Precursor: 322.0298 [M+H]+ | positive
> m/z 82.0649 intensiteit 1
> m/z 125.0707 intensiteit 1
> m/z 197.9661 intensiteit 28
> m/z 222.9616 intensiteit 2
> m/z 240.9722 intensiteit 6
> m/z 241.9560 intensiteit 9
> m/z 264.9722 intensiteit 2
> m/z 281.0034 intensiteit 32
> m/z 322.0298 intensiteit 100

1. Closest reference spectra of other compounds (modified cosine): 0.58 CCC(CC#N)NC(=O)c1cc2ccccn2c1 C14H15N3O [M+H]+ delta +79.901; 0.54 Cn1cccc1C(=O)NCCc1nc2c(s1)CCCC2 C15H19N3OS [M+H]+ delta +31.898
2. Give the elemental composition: C12H12BrN5O
3. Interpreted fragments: 281.0034 C10H10BrN4O+; 240.9722 C7H6BrN4O+; 197.9661 C6H5BrN3+
4. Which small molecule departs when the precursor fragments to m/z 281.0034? C2H3N
5. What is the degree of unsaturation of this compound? 9
6. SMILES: CCC(CC#N)NC(=O)c1nnc2ccc(Br)cn12
7. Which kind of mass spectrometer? Orbitrap ID-X
8. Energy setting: NCE 20
